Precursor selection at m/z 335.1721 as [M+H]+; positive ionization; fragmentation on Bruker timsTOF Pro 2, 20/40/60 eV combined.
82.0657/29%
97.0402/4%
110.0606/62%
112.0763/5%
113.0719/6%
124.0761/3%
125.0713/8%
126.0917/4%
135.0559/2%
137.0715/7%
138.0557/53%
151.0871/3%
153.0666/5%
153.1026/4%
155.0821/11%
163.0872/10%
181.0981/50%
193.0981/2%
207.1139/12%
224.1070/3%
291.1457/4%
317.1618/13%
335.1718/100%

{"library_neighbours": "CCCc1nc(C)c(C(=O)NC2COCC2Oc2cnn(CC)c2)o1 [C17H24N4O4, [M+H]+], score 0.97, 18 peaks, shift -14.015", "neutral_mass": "334.1641", "candidate_formulas": "C16H22N4O4 (+2.1 ppm), C15H27ClN2O4 (-3.3 ppm), C18H29Cl2F (+5.4 ppm), C21H22N2O2 (-9.9 ppm); 33 CHNOPSFCl formulas within 10 ppm", "formula": "C16H22N4O4", "fragments": "317.1618 C16H21N4O3+; 181.0981 C9H13N2O2+; 138.0557 C7H8NO2+; 110.0606 C6H8NO+; 82.0657 C5H8N+", "groups": "amide; pyrazole", "name": "2-ethyl-N-[(3S,4S)-4-[(1-ethyl-1H-pyrazol-4-yl)oxy]oxolan-3-yl]-4-methyl-1,3-oxazole-5-carboxamide", "smiles": "c1(C)nc(CC)oc1C(=O)NC1COCC1Oc1cnn(CC)c1"}
